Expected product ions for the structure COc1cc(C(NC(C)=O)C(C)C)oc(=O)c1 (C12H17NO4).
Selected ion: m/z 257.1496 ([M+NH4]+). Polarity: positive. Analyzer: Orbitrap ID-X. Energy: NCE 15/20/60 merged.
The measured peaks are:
69.0333[7]
72.0805[5]
110.0599[7]
122.0725[4]
125.0233[16]
127.0389[14]
137.0962[4]
152.1071[6]
181.0863[7]
198.0766[9]
198.1126[100]
240.1232[64]
